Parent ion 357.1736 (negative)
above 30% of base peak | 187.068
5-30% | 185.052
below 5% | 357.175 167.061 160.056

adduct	[M-H]-
neutral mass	358.1805
formula	C19H23FN4O2
smiles	O=C(NCCCN1CCOCC1)c1cccnc1Nc1cccc(F)c1
instrument	Bruker timsTOF Pro 2
collision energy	40 eV
ccs	187.2
